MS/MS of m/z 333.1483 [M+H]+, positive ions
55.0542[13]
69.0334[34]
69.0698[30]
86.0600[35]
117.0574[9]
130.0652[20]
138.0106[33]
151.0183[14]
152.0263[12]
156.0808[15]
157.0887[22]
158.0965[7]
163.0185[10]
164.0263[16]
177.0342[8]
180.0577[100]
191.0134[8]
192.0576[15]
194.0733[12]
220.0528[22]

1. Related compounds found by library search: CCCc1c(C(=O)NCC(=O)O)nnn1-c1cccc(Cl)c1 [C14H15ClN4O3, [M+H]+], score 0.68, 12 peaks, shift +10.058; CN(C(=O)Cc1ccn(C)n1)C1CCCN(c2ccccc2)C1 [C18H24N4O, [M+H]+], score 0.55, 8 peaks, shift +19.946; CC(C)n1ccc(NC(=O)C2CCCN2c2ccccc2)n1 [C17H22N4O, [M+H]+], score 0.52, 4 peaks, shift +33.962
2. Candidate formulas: C9H23Cl2FN8 (+1.0 ppm), C14H24N2O5S (+1.3 ppm), C17H21ClN4O (+1.9 ppm), C17H29ClS2 (+3.3 ppm), C9H25ClN6O3S (+3.9 ppm); 28 CHNOPSFCl formulas within 5 ppm
3. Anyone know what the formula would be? C17H21ClN4O
4. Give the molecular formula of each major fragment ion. 86.0600 C4H8NO+; 69.0698 C5H9+; 69.0334 C4H5O+
5. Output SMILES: CCCc1c(C(=O)NC2CCCC2)nnn1-c1ccc(Cl)cc1
6. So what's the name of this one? 1-(4-chlorophenyl)-N-cyclopentyl-5-propyl-1H-1,2,3-triazole-4-carboxamide
7. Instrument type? Orbitrap ID-X
8. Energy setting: 60% (normalized)
